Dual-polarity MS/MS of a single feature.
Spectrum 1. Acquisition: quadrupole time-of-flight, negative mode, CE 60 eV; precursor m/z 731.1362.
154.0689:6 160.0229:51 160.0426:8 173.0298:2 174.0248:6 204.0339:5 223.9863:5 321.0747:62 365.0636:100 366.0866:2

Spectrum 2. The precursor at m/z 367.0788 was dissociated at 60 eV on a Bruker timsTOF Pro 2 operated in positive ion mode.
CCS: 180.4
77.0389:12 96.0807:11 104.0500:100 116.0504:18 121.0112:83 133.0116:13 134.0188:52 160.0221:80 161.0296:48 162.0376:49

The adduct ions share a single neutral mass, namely 366.0717 from 731.1362 as [2M-H]-; 366.0715 from 367.0788 as [M+H]+.
FORMULA	C16H18N2O4S2
FRAGMENTS	from the [M+H]+ precursor, 162.0376 C9H8NS+, 161.0296 C9H7NS+, 160.0221 C9H6NS+, 104.0500 C7H6N+, 77.0389 C6H5+
NAME	2-{1-[(2-phenyl-1,3-thiazol-4-yl)sulfonyl]piperidin-3-yl}acetic acid
SMILES	c1ccccc1-c1nc(S(=O)(=O)N2CCCC(CC(=O)O)C2)cs1
